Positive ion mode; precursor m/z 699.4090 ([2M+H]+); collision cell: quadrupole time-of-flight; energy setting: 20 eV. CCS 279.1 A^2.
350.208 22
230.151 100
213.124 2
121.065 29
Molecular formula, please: C18H27N3O4. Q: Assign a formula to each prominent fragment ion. 350.208 C18H28N3O4+, 230.151 C10H20N3O3+, 121.065 C8H9O+. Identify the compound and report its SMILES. CC(C)OC(=O)N1CCC(NC(=O)NC2CCCc3occc32)CC1.
